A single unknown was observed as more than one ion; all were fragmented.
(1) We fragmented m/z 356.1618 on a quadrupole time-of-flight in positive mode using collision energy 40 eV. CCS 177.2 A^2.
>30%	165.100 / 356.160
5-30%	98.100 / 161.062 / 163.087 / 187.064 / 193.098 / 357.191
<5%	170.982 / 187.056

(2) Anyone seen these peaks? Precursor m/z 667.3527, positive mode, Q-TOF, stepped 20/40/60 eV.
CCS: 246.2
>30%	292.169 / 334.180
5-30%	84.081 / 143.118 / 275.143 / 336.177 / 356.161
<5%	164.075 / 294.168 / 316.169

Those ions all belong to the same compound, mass 333.1726 from 356.1618 as [M+Na]+, 333.1727 from 667.3527 as [2M+H]+.
Formula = C14H27N3O4S
Fragments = from the [M+Na]+ precursor, 187.064 C6H14NNaO2S+, 170.982 C3H4N2NaO3S+, 165.100 C7H14N2NaO+, 163.087 C9H11N2O+
Smiles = C(CC(C)C)(NS(C)(=O)=O)C(=O)N1CCCC(NC(C)=O)C1
Name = N-[1-(2-methanesulfonamido-4-methylpentanoyl)piperidin-3-yl]acetamide
